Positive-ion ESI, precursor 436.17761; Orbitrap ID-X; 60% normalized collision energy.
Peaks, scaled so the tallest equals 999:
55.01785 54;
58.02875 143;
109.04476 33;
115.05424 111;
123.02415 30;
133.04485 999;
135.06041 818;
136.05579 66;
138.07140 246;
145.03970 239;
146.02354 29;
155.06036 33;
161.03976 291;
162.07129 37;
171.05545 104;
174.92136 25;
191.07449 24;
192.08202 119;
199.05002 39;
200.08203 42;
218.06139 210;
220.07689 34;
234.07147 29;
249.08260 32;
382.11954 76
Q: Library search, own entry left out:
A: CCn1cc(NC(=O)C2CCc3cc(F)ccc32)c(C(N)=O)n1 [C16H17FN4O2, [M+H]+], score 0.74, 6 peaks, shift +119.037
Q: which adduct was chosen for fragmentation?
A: [M+NH4]+
Q: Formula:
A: C23H19FN4O3
Q: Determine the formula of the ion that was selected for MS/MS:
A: C23H23FN5O3+
Q: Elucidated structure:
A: C#CCNC(=O)c1cccc(-c2noc(C3CC(=O)N(C)C3c3ccc(F)cc3)n2)c1
